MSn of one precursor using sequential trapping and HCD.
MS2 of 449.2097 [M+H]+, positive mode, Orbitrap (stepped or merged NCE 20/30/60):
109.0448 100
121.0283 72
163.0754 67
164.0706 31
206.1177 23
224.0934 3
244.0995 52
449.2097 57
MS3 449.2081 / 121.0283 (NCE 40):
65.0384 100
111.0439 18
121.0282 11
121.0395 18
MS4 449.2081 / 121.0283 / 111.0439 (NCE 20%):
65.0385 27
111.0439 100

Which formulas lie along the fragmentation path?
C24H26FN6O2+, minus C17H21FN6 gives C7H5O2+
Which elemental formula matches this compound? C24H25FN6O2. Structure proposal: CC(C)Oc1ccc(C(=O)NCCn2ncc3c(NCc4ccc(F)cc4)ncnc32)cc1.
